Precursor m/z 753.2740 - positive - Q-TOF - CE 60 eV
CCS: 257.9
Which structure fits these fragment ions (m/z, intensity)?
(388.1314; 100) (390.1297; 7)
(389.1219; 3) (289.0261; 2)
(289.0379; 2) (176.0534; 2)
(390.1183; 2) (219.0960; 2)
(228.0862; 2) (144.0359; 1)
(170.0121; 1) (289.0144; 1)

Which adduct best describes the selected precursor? [2M+Na]+. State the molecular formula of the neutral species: C17H23N3O4S. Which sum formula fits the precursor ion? C34H46N6NaO8S2+. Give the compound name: N-[4-(2,6-dioxopiperidin-4-yl)phenyl]-4-methylpiperidine-1-sulfonamide. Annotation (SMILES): CC1CCN(S(=O)(=O)Nc2ccc(C3CC(=O)NC(=O)C3)cc2)CC1.
